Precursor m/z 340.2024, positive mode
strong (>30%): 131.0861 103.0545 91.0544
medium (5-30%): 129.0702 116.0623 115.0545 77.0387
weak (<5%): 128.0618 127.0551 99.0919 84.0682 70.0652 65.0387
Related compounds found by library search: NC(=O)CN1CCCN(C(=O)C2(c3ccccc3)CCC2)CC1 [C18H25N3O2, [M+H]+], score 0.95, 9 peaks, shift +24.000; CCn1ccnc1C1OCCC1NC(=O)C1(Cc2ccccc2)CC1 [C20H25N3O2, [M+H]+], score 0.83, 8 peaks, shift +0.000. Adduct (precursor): [M+H]+. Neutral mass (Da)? 339.1947. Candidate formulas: C20H25N3O2 (+1.3 ppm), C15H28F3N3S (-1.4 ppm), C18H30NO3P (-3.6 ppm), C16H31ClFNO3 (-7.4 ppm); 29 CHNOPSFCl formulas within 10 ppm. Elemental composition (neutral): C20H25N3O2. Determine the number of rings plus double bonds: 10. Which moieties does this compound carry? amide, tertiary amine, benzene ring, piperazine. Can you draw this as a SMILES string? C1CCC1(C(=O)N1CCN(Cc2cc(C)on2)CC1)c1ccccc1. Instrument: Bruker timsTOF Pro 2. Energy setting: 60 eV. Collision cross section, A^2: 183.7.
